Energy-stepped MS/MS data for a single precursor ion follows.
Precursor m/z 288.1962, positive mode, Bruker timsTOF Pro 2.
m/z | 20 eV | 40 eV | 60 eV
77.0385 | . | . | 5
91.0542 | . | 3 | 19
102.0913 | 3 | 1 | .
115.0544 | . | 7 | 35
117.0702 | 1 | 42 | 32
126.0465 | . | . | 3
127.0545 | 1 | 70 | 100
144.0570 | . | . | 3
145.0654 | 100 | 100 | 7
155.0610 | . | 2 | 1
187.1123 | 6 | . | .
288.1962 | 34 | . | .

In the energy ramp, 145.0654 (C10H9O+) starts as the base peak and 127.0545 (C10H7+) ends as it.
adduct	[M+H]+
fragments	145.0654 C10H9O+; 127.0545 C10H7+; 117.0702 C9H9+; 115.0544 C9H7+; 91.0542 C7H7+
formula	C18H25NO2
smiles	CC(C)c1ccc(C2CC2C(=O)NCC2CCOC2)cc1
name	N-[(oxolan-3-yl)methyl]-2-[4-(propan-2-yl)phenyl]cyclopropane-1-carboxamide
